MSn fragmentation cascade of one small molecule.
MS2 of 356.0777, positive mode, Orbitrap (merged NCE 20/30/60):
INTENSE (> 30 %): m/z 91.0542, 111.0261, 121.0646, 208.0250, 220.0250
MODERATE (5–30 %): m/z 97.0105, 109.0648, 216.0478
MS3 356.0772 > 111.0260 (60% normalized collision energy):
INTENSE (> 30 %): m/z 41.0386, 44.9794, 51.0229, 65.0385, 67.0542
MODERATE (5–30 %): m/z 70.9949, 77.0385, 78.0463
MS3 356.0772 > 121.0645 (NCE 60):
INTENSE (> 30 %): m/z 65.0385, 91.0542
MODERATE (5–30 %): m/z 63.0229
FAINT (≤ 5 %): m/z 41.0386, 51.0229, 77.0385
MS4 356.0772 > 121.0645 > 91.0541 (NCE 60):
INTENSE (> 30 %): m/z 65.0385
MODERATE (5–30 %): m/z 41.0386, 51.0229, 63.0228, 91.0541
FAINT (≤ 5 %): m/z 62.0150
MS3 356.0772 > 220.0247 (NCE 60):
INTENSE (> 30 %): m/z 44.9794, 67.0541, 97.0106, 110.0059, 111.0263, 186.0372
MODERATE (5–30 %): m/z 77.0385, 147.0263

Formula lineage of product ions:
C19H18NO2S2+ -(C13H11NO2S)-> C6H7S+
C19H18NO2S2+ -(C11H9NOS2)-> C8H9O+ -(CH2O)-> C7H7+
C19H18NO2S2+ -(C8H8O2)-> C11H10NS2+
adduct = [M+H-H2O]+
formula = C19H19NO3S2
smiles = c1ccc(C(O)(CNC(=O)COc2ccccc2C)c2cccs2)s1
